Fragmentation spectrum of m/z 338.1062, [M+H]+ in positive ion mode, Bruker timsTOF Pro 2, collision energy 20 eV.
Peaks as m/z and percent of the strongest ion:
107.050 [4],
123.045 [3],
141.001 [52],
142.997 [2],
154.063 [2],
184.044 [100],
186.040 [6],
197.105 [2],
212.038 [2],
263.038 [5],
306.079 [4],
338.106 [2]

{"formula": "C16H19NO5S", "smiles": "COCc1ccc(C2COCCN2Cc2ccc(C(=O)O)s2)o1"}
